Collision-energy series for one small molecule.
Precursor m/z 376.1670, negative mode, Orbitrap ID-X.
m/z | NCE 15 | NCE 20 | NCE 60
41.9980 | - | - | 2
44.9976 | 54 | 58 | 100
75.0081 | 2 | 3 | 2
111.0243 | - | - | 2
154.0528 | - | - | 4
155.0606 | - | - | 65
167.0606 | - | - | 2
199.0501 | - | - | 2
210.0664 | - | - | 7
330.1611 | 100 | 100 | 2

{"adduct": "[M+HCOO]-", "fragments": "330.1611 C21H20N3O-, 155.0606 C10H7N2-", "formula": "C21H21N3O", "smiles": "CCCc1ccc(C(=O)NCc2cccnc2-c2ccncc2)cc1"}
